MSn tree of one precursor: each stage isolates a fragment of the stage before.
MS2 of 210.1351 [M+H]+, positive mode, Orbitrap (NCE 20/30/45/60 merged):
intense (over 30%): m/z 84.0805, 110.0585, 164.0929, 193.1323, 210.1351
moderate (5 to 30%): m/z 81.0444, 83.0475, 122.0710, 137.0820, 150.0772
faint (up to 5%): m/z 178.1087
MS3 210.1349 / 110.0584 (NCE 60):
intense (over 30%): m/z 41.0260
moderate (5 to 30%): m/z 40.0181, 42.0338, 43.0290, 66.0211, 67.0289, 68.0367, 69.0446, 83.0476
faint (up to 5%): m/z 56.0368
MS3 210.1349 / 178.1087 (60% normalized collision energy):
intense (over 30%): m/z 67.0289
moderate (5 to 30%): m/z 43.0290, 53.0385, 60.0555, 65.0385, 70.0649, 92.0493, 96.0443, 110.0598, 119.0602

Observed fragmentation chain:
C9H16N5O+, minus C5H10NO gives C4H6N4+
C9H16N5O+, minus CH4O gives C8H12N5+
FORMULA	C9H15N5O
SMILES	N=c1nc(N2CCCCC2)cc(N)n1O
NAME	minoxidil
